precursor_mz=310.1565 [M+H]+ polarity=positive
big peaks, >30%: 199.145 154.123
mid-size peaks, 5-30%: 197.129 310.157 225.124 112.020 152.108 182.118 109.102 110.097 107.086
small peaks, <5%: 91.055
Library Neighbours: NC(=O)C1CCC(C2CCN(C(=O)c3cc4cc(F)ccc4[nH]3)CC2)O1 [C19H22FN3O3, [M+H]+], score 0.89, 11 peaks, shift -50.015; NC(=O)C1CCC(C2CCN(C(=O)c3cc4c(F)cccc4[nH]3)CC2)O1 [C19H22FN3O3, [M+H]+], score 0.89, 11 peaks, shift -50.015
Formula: C15H20FN3O3
Smiles: NC(=O)C1CCC(C2CCN(C(=O)c3cc(F)c[nH]3)CC2)O1
Name: (2R,5S)-5-[1-(4-fluoro-1H-pyrrole-2-carbonyl)piperidin-4-yl]oxolane-2-carboxamide
Instrument: Bruker timsTOF Pro 2
Collision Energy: 20/40/60 eV combined
Ccs: 165.3
